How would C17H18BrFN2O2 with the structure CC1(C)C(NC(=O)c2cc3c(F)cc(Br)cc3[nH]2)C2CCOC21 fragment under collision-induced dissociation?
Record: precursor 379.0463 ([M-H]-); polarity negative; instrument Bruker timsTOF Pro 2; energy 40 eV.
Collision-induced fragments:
strong (>30%): 211.952 379.047
medium (5-30%): 306.989 78.919 309.005
weak (<5%): 279.978
Collision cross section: 184.0
